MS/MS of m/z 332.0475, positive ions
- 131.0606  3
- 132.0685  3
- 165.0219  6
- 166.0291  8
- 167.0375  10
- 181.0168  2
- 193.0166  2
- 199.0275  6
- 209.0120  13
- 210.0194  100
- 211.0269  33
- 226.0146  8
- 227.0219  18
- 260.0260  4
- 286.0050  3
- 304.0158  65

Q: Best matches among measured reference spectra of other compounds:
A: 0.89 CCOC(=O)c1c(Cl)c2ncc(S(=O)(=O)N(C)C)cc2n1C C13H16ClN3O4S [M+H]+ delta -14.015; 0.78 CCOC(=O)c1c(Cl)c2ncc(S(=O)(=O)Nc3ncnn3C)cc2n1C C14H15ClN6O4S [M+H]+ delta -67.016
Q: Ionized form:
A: [M+H]+
Q: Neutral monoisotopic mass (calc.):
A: 331.0394
Q: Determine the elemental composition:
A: C12H14ClN3O4S
Q: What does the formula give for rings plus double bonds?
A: 7
Q: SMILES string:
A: CNS(=O)(=O)c1cnc2c(Cl)c(C(=O)OCC)n(C)c2c1
Q: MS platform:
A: Bruker timsTOF Pro 2
Q: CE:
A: 40 eV
Q: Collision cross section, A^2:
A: 172.5
